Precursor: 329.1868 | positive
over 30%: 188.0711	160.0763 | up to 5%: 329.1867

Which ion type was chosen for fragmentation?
[M+H]+
Formula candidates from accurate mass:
C19H24N2O3 (+2.5 ppm), C16H28ClF3O (+4.4 ppm), C11H29ClN6OS (-5.1 ppm), C13H29ClN2O5 (+9.2 ppm); 39 CHNOPSFCl formulas within 10 ppm
State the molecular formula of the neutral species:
C19H24N2O3
Which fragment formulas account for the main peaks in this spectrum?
188.0711 C11H10NO2+; 160.0763 C10H10NO+
Name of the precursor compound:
2-(2-{7-oxa-2-azaspiro[4.5]decan-2-yl}-2-oxoethyl)-1,2,3,4-tetrahydroisoquinolin-1-one
What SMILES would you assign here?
O=C(CN1CCc2ccccc2C1=O)N1CCC2(CCCOC2)C1
Which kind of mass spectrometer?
Bruker timsTOF Pro 2
Collision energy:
20 eV
